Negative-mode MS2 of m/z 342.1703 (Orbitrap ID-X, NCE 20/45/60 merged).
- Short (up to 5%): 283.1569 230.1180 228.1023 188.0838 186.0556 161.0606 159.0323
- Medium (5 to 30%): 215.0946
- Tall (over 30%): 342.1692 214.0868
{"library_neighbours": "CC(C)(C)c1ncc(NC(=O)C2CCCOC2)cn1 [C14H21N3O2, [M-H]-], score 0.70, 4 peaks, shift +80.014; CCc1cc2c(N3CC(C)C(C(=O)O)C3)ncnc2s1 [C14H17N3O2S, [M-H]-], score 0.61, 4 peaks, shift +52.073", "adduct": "[M-H]-", "candidate_formulas": "C10H23F2N7O4 (-1.1 ppm), C15H25F4NO3 (+1.5 ppm), C18H27F2NOS (-1.6 ppm), C20H25NO4 (-2.3 ppm); 20 CHNOPSFCl formulas within 5 ppm", "formula": "C20H25NO4", "smiles": "COc1ccc(C2(C#N)CCC(C(=O)O)CC2)cc1OC1CCCC1", "name": "Cilomilast"}
